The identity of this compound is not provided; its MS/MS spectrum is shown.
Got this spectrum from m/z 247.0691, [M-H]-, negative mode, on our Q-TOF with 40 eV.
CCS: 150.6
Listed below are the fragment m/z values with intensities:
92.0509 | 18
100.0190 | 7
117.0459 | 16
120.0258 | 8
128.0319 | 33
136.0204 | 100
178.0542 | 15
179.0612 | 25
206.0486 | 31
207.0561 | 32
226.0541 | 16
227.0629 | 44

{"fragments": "227.0629 C13H8FN2O-; 136.0204 C7H3FNO-; 128.0319 C6H4F2N-", "formula": "C13H10F2N2O", "smiles": "Cc1ncccc1C(=O)Nc1cccc(F)c1F", "name": "N-(2,3-difluorophenyl)-2-methylpyridine-3-carboxamide"}
